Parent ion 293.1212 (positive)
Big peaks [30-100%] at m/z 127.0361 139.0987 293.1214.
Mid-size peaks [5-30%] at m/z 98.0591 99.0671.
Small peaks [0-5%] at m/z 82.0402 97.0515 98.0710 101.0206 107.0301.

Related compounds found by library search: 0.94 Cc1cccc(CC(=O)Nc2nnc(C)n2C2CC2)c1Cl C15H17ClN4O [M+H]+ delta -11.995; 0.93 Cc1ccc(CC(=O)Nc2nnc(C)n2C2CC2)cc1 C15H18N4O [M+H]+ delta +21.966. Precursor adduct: [M+H]+. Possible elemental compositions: C14H14F2N4O (+1.2 ppm), C13H21FO4S (-1.8 ppm), C10H19F3O6 (+1.9 ppm), C7H11F3N10 (+6.5 ppm), C16H17FO4 (+9.7 ppm); 31 CHNOPSFCl formulas within 10 ppm. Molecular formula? C14H14F2N4O. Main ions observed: 127.0361 C7H5F2+, 99.0671 C3H7N4+. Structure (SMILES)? Cc1nnc(NC(=O)Cc2ccc(F)cc2F)n1C1CC1. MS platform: Bruker timsTOF Pro 2. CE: 20/40/60 eV combined. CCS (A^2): 160.5.
